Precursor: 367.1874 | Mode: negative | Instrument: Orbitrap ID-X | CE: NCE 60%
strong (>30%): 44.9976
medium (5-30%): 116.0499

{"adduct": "[M+HCOO]-", "formula": "C17H26N2O4", "groups": "alcohol, methoxy, tertiary amine, benzene ring, indole", "smiles": "COCC(O)CN(CCO)CC(O)Cn1ccc2ccccc21", "name": "1-[(2-HYDROXY-3-METHOXYPROPYL)(2-HYDROXYETHYL)AMINO]-3-(1H-INDOL-1-YL)PROPAN-2-OL"}
